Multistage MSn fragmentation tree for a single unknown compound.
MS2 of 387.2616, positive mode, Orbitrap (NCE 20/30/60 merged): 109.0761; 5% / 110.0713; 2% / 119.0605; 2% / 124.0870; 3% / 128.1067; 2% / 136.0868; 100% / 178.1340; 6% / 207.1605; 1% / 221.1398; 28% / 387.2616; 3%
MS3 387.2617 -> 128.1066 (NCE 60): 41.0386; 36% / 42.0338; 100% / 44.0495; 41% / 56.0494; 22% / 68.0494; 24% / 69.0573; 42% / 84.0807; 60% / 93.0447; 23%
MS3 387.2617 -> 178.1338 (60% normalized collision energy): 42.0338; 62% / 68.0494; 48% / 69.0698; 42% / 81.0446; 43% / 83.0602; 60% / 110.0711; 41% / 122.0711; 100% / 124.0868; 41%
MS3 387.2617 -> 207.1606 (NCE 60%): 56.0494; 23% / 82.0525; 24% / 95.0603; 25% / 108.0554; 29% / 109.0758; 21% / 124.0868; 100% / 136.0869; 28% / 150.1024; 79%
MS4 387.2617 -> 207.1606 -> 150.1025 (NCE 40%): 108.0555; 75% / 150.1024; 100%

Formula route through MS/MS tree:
C19H31N8O+ -(C9H15N5O)-> C10H16N3+
C19H31N8O+ -(C8H12N4O)-> C11H19N4+ -(C3H7N)-> C8H12N3+
Q: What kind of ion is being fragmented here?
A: [M+H]+
Q: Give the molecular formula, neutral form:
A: C19H30N8O
Q: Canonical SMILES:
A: Cc1cc(N2CCCC(NC(=O)N(C)Cc3cnc(N(C)C)nc3)C2)n(C)n1
